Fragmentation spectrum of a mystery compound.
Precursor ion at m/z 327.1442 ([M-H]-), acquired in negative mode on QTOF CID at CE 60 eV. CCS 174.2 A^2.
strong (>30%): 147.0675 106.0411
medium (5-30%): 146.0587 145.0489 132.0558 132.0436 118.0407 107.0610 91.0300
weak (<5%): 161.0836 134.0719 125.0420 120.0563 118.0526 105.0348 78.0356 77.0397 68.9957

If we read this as [M-H]-, the neutral should be 327.1442 + 1.0073 = 328.1515 Da.
Elemental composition C15H19F3N4O (+1.2 ppm, RDBE 7), picked from 47 formulas within 10 ppm.
Peak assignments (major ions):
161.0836 C8H9N4-, loss of C7H9F3O
147.0675 C7H7N4-, loss of C8H11F3O
145.0489 C7H7F2O-, loss of C8H11FN4
132.0558 C7H6N3-, loss of C8H12F3NO
118.0407 C6H4N3-, loss of C9H14F3NO
Q: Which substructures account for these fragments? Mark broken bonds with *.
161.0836 *CNc1nccn2nc(C)cc12
147.0675 *Nc1nccn2nc(C)cc12
132.0558 *c1nccn2nc(C)cc12
118.0407 *c1cc2c(*)nccn2n1
Candidate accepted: Cc1cc2c(NCC3(O)CCCC(C(F)(F)F)C3)nccn2n1, C15H19F3N4O.
